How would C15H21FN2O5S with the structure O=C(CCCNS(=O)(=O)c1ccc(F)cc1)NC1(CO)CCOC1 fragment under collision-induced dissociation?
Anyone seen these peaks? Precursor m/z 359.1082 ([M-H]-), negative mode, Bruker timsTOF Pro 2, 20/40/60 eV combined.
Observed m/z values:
```text
  359.109	100 = C15H20FN2O5S-
  242.030	10 = C10H9FNO3S-
  174.003	95 = C6H5FNO2S-
  158.992	22 = C6H4FO2S-
  110.042	24
  95.031	8 = C6H4F-
```
Ion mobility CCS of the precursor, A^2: 177.8
